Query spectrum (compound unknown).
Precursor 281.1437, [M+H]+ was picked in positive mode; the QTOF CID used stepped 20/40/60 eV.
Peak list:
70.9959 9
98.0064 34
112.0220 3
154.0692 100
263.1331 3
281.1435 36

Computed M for [M+H]+: 281.1437 - 1.0073 = 280.1364
Candidates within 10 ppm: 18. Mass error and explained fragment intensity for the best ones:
C10H21FN4O2S -1.8 ppm, 100%
C13H26ClO2P +1.9 ppm, 71%
C13H20N4OS +2.3 ppm, 100%
C11H25N2O2PS -3.6 ppm, 100%
C10H18F2N4O3 +6.2 ppm, 94%
Result: C13H20N4OS (+2.3 ppm, RDBE 6). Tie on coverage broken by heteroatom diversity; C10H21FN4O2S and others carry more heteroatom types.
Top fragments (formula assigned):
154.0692 C8H12NS+, loss of C5H9N3O
98.0064 C4H4NS+, loss of C9H17N3O
Proposed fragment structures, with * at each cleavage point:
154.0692 *Cc1csc(C(C)(C)C)n1
98.0064 *Cc1csc(*)n1
Answer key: 1-{1-[(2-tert-butyl-1,3-thiazol-4-yl)methyl]-1H-1,2,3-triazol-4-yl}propan-2-ol (C13H20N4OS); SMILES n1(Cc2csc(C(C)(C)C)n2)cc(CC(C)O)nn1
Stereochemistry: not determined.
